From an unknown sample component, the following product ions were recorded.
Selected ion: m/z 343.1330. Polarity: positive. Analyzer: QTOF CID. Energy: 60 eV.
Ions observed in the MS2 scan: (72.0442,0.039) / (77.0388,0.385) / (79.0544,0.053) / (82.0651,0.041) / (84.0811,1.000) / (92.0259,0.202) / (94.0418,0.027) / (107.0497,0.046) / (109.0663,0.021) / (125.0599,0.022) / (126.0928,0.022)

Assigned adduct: [M+H]+. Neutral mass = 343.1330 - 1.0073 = 342.1257 Da.
A 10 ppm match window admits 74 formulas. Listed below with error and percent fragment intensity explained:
C13H16F2N6O3 +1.5 ppm, 100%
C16H18N6OS -1.6 ppm, 100%
C10H17F3N6O4 -1.8 ppm, 100%
C15H22N2O5S +2.3 ppm, 100%
C18H19ClN4O +2.9 ppm, 100%
Tied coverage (C15H22N2O5S / C13H16F2N6O3). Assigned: C15H22N2O5S | +2.3 ppm | RDBE 6
Main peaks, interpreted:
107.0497 C7H7O+, loss of C8H16N2O4S
92.0259 C6H4O+, loss of C9H19N2O4S
84.0811 C5H10N+, loss of C10H13NO5S; tetrahydropyridinium (piperidine type)
82.0651 C5H8N+, loss of C10H15NO5S
79.0544 C6H7+, loss of C9H16N2O5S
77.0388 C6H5+, loss of C9H18N2O5S; phenyl
72.0442 C3H6NO+, loss of C12H17NO4S
Substructures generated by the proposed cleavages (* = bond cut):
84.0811 *C1CCN(*)CC1
82.0651 *C1CCN(*)CC1
Identity: N-(1-acetylpiperidin-4-yl)-2,5-dimethoxybenzene-1-sulfonamide, C15H22N2O5S, structure COc1ccc(OC)c(S(=O)(=O)NC2CCN(C(C)=O)CC2)c1.
